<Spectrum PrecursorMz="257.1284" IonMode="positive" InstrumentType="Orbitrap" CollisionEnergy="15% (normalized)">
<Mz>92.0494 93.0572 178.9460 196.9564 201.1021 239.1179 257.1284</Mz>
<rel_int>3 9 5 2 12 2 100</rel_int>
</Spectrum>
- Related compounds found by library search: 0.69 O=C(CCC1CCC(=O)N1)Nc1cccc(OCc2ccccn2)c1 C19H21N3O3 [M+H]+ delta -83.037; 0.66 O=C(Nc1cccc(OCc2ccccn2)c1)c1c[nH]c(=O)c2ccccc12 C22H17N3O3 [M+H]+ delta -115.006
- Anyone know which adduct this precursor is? [M+H]+
- From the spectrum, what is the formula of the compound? C15H16N2O2
- What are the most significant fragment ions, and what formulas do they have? 201.1021 C12H13N2O+, 93.0572 C6H7N+
- Which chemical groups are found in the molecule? amide; benzene ring; pyridine
- SMILES: CCC(=O)Nc1cccc(OCc2cccnc2)c1
